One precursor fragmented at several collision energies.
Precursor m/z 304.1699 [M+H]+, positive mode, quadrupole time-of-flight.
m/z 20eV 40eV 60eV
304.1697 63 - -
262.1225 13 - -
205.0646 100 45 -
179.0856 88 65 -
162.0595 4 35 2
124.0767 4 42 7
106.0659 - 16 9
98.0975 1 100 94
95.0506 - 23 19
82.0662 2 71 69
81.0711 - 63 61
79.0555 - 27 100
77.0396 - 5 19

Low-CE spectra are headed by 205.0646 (C7H13N2O3S+); high-CE spectra are headed by 79.0555 (C6H7+).
FRAGMENTS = 262.1225 C10H20N3O3S+, 205.0646 C7H13N2O3S+, 179.0856 C6H15N2O2S+, 162.0595 C6H12NO2S+, 124.0767 C7H10NO+, 106.0659 C7H8N+, 98.0975 C6H12N+, 95.0506 C6H7O+
FORMULA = C13H25N3O3S
SMILES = C=CCC(CC)NC(=O)N1CCC(CS(N)(=O)=O)CC1
